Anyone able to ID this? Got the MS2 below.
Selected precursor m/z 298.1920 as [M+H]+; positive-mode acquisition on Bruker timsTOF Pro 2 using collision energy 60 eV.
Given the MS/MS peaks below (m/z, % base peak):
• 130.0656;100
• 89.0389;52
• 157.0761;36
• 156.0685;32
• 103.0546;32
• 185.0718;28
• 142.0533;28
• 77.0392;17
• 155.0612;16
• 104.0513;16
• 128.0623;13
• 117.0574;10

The [M+H]+ assignment implies a neutral mass of 298.1920 - 1.0073 = 297.1847 Da.
15 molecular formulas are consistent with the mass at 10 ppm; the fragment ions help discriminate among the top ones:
C15H24FN3O2 -1.8 ppm, 37%
C18H23N3O +2.1 ppm, 96%
C8H21F2N9O +3.4 ppm, 54%
C16H28NO2P -3.5 ppm, 33%
C11H20FN9 +7.2 ppm, 75%
Top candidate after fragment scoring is C18H23N3O at +2.1 ppm with RDBE 9.
Can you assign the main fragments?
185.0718 C11H9N2O+, loss of C7H15N
157.0761 C10H9N2+, loss of C8H15NO
156.0685 C10H8N2+, loss of C8H16NO
155.0612 C10H7N2+, loss of C8H17NO
142.0533 C9H6N2+, loss of C9H18NO
130.0656 C9H8N+, loss of C9H16N2O
103.0546 C8H7+, loss of C10H17N3O
89.0389 C7H5+, loss of C11H19N3O
77.0392 C6H5+, loss of C12H19N3O; phenyl
Fragment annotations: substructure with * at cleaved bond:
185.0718 *C(=O)c1ccc(-n2cccn2)c(C)c1
157.0761 *c1ccc(-n2cccn2)c(C)c1
156.0685 *c1ccc(-n2cccn2)c(C)c1
155.0612 *c1ccc(-n2cccn2)c(C)c1
Solution: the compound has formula C18H23N3O and SMILES Cc1cc(C(=O)N2CCC(C)(C)CC2)ccc1-n1cccn1.
